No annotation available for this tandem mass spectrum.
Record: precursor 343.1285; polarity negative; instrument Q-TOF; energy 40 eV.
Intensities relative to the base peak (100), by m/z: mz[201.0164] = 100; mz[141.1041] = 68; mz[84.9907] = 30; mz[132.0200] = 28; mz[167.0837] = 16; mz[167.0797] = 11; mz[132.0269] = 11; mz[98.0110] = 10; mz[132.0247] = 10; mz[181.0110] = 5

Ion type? [M-H]-. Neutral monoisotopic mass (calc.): 344.1348. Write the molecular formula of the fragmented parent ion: C16H18F3N2O3-. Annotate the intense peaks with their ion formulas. 201.0164 C9H4F3O2-, 181.0110 C9H3F2O2-, 141.1041 C7H13N2O-, 132.0200 C6H3F3-, 98.0110 C3H2N2O2-, 84.9907 CF3O-. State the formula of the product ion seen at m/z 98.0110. C3H2N2O2-. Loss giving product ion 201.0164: C7H14N2O. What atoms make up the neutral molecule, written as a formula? C16H19F3N2O3. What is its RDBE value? 7. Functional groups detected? amide; benzene ring; trifluoromethyl. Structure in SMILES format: NC(=O)CN(C(=O)Cc1ccc(OC(F)(F)F)cc1)C1CCCC1.
